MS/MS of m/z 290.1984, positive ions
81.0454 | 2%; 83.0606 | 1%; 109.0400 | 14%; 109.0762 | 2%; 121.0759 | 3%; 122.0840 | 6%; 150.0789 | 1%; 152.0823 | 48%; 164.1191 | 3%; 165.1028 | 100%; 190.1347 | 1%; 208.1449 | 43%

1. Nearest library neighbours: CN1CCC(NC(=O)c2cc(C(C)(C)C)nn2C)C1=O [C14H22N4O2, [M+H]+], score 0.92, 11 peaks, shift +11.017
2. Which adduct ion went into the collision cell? [M+H]+
3. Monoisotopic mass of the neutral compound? 289.1903
4. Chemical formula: C15H23N5O
5. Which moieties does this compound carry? amide, pyrazole
6. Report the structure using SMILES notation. Cc1cnn(CCNC(=O)c2cc(C(C)(C)C)nn2C)c1
7. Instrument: Bruker timsTOF Pro 2
8. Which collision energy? 40 eV
9. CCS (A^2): 181.8
